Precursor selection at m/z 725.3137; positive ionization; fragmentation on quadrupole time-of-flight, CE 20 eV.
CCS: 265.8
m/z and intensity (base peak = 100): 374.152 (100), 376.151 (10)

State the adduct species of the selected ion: [2M+Na]+
Deduce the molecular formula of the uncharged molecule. C17H25N3O3S
